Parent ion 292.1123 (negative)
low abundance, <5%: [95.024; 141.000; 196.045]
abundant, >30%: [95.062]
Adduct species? [M-H]-. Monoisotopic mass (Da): 293.1198. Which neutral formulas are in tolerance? C14H19N3O2S (-0.8 ppm), C11H17F2N3O4 (+2.9 ppm), C6H18ClF2N7O2 (+5.9 ppm), C11H18ClF2N5 (-7.9 ppm); 29 CHNOPSFCl formulas within 10 ppm. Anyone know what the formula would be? C14H19N3O2S. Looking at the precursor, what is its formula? C14H18N3O2S-. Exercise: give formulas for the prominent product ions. 95.062 C5H7N2-. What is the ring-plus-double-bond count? 7. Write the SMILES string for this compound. Cc1cc(C)n(C(C)CNS(=O)(=O)c2ccccc2)n1. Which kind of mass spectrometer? Bruker timsTOF Pro 2. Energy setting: 40 eV. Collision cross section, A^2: 171.6.
